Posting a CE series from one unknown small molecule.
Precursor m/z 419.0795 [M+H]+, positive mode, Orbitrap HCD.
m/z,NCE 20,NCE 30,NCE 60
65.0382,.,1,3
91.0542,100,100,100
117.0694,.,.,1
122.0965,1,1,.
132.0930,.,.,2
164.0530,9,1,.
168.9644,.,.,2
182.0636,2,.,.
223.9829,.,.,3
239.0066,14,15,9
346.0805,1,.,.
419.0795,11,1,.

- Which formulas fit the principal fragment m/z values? 239.0066 C11H12BrO+; 91.0542 C7H7+
- Give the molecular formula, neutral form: C20H23BrN2OS
- Exam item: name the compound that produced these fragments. N-[benzyl(methyl)carbamothioyl]-3-bromo-4-tert-butylbenzamide
- What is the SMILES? N(C(=O)c1ccc(C(C)(C)C)c(Br)c1)C(=S)N(C)Cc1ccccc1
